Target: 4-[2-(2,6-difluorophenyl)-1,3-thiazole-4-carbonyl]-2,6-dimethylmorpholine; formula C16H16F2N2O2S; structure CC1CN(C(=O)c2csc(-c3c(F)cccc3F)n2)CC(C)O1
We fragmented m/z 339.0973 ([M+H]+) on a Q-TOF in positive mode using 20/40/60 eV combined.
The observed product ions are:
- mass=84.9745; relInt=39
- mass=98.0973; relInt=168; annotation=C6H12N+
- mass=152.0314; relInt=233
- mass=164.0313; relInt=36
- mass=168.9920; relInt=20
- mass=196.0033; relInt=232; annotation=C9H4F2NS+
- mass=223.9983; relInt=1000; annotation=C10H4F2NOS+
- mass=225.9947; relInt=62
- mass=242.0084; relInt=25
- mass=281.0560; relInt=386; annotation=C13H11F2N2OS+
- mass=283.0531; relInt=28; annotation=C15H11N2O2S+
- mass=339.0979; relInt=534; annotation=C16H17F2N2O2S+
Ion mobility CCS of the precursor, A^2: 174.4
